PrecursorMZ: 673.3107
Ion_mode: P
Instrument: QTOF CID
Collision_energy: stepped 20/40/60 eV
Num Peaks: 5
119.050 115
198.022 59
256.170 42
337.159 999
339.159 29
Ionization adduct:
[2M+H]+
Which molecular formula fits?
C17H24N2O3S
Identify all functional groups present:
amide; sulfonamide; benzene ring; pyrrolidine
Canonical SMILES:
NS(=O)(=O)Cc1cccc(C(=O)N2CCCC2C2CCCC2)c1
